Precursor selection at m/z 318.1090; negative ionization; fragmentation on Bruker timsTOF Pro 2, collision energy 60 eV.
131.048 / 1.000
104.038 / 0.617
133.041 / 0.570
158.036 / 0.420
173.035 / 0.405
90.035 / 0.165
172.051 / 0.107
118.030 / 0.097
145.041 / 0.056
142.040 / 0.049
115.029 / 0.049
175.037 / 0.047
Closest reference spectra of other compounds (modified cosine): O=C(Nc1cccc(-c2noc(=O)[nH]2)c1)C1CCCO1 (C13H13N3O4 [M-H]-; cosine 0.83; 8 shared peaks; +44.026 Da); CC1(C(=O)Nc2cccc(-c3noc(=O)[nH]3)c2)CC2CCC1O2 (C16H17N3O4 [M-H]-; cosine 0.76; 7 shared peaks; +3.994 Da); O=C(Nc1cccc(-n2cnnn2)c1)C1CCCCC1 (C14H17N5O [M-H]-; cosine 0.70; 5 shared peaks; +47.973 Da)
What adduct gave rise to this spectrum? [M-H]-
Elemental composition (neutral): C15H17N3O5
Formula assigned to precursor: C15H16N3O5-
Note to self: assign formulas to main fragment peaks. 172.051 C9H6N3O-, 158.036 C8H4N3O-, 133.041 C7H5N2O-, 118.030 C7H4NO-, 90.035 C6H4N-
Loss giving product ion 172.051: C6H10O4
What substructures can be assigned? amide, benzene ring
Structure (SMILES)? O=C(COCC1CCCO1)Nc1cccc(-c2noc(=O)[nH]2)c1
